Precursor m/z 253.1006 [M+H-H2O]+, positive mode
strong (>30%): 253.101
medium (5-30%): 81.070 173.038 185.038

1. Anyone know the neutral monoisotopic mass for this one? 270.1038
2. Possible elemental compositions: C12H18N2O3S (+0.3 ppm), C15H14F4 (+2.7 ppm), C13H11FN6 (+3.6 ppm), C9H19FN2O4S (-4.0 ppm), C7H13F3N6O2 (-4.9 ppm); 14 CHNOPSFCl formulas within 5 ppm
3. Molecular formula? C12H18N2O3S
4. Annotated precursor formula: C12H17N2O2S+
5. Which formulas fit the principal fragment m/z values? 185.038 C7H9N2O2S+; 173.038 C6H9N2O2S+; 81.070 C6H9+
6. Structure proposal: CS(=O)(=O)c1ccc(NCC2(O)CCCC2)nc1
7. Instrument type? Orbitrap ID-X
8. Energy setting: NCE 20
